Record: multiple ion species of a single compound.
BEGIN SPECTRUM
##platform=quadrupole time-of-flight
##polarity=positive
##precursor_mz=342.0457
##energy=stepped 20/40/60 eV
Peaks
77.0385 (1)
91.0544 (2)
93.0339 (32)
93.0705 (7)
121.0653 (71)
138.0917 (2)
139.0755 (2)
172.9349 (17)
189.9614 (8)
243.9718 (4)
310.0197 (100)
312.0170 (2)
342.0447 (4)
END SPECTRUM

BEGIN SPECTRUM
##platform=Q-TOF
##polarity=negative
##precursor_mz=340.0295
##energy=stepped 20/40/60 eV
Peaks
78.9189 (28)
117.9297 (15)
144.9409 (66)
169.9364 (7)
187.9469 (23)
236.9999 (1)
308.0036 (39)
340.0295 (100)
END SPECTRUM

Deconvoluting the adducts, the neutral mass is 341.0384 from 342.0457 as [M+H]+, 341.0368 from 340.0295 as [M-H]-.
1. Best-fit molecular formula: C13H16BrN3O3
2. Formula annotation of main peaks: from the [M-H]- precursor, 308.0036 C12H11BrN3O2-, 187.9469 C4H3BrN3O-, 169.9364 C4HBrN3-, 144.9409 C3H2BrN2-, 78.9189 Br-
3. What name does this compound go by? methyl 3-(4-bromo-1H-pyrazole-5-amido)bicyclo[2.2.1]heptane-2-carboxylate
4. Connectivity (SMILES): COC(=O)C1C2CCC(C2)C1NC(=O)c1[nH]ncc1Br
